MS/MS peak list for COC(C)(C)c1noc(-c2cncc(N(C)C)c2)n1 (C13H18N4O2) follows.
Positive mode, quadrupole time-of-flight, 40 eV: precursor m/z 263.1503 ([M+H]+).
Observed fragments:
69.0091	11% C2HN2O+
73.0655	18% C4H9O+
80.0502	12% C5H6N+
94.0656	14%
106.0533	5% C6H6N2+
107.0609	20% C6H7N2+
108.0687	12% C6H8N2+
121.0765	67% C7H9N2+
122.0841	62% C7H10N2+
123.0917	29% C7H11N2+
147.0439	5%
148.0872	23%
149.0714	12%
162.0669	5%
175.0623	25% C8H7N4O+
191.0933	100% C9H11N4O+
